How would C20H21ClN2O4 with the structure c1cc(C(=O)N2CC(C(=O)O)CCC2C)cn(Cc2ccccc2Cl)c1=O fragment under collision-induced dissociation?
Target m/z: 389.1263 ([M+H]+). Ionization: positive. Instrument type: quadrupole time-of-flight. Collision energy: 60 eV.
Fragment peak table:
<masses>89.039 99.000 125.016</masses>
<heights>90 54 999</heights>
<ann>"C7H5+" "" "C7H6Cl+"</ann>
